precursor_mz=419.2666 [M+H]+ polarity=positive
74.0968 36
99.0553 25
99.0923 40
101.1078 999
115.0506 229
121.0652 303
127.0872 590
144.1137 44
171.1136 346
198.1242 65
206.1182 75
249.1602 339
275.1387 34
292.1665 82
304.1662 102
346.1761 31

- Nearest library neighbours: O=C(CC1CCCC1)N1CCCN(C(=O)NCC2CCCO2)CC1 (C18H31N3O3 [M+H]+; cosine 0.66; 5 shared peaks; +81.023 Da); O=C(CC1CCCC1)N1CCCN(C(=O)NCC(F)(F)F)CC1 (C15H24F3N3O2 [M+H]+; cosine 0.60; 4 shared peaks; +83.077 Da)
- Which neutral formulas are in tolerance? C19H35FN4O5 (+0.4 ppm), C22H34N4O4 (+3.2 ppm), C20H36F2N4OS (+3.7 ppm), C23H35FN4S (+6.4 ppm); 52 CHNOPSFCl formulas within 10 ppm
- What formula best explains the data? C22H34N4O4
- Formula, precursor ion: C22H35N4O4+
- Structure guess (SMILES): CCC(C)NC(=O)CCNC(=O)N1CCCN(C(=O)Cc2ccccc2OC)CC1
- Instrument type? Bruker timsTOF Pro 2
- Which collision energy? 40 eV
- Collision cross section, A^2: 195.4
